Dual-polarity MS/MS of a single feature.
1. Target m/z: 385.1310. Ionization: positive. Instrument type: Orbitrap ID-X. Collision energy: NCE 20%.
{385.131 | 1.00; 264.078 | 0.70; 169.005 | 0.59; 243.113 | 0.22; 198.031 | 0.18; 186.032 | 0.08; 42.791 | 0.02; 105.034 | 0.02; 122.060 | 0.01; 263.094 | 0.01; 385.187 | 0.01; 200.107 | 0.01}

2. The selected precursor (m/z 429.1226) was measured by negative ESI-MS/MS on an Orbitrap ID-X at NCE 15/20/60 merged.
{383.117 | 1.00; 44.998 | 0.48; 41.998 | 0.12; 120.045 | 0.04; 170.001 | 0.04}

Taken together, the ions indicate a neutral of 384.1237 from 385.1310 as [M+H]+; 384.1244 from 429.1226 as [M+HCOO]-.
{"formula": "C21H21ClN2O3", "fragments": "from the [M+H]+ precursor, 264.078 C14H15ClNO2+; 243.113 C14H15N2O2+; 198.031 C9H9ClNO2+; 186.032 C8H9ClNO2+; 169.005 C8H6ClO2+", "smiles": "COc1cc(Cl)ccc1C(=O)N1CC2CC(NC(=O)c3ccccc3)C1C2"}
